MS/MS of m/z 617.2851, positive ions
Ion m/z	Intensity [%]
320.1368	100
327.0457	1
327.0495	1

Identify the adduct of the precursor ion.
[2M+Na]+
Provide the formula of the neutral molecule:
C17H19N3O2
Instrument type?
Bruker timsTOF Pro 2
Energy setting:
60 eV
CCS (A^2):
250.3
